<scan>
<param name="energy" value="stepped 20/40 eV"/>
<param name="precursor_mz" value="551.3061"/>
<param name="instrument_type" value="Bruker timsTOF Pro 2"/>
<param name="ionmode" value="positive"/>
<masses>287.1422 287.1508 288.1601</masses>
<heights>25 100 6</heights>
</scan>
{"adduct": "[2M+Na]+", "formula": "C13H20N4O2"}
